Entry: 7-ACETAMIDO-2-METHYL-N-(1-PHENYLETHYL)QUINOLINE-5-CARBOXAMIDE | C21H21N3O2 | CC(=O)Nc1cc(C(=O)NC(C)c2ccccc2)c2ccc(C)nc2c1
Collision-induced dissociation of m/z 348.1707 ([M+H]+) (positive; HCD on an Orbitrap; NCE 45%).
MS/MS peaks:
105.0696 30
187.0864 32
188.0702 22
202.0973 61
203.0812 33
229.0970 84
244.1079 100
306.1602 15
307.1438 9
348.1701 64
